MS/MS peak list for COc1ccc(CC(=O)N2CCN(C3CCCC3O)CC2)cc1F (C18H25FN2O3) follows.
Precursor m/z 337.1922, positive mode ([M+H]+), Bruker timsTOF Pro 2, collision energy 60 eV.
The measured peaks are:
strong (>30%): 139.0557
medium (5-30%): 77.0393 87.0921 96.0374 105.0337
weak (<5%): 91.0547 109.0454 110.0968 124.0325 125.1077 153.1392 171.1499
